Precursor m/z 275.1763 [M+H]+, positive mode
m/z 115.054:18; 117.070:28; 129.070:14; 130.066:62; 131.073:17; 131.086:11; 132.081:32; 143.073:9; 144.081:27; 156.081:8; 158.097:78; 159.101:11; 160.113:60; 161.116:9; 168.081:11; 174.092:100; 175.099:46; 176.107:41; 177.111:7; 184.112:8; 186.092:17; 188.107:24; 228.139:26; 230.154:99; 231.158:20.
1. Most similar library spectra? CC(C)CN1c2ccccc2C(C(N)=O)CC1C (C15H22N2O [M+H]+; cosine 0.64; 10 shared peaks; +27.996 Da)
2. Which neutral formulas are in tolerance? C9H22N8S (+0.8 ppm), C16H22N2O2 (+3.3 ppm), C11H20F2N6 (-9.9 ppm); 10 CHNOPSFCl formulas within 10 ppm
3. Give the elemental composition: C16H22N2O2
4. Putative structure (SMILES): NC(=O)C1Cc2ccccc2CN1CCOC1CCC1
5. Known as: (3S)-2-(2-cyclobutoxyethyl)-1,2,3,4-tetrahydroisoquinoline-3-carboxamide
6. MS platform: Bruker timsTOF Pro 2
7. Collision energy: 40 eV
8. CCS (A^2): 164.6
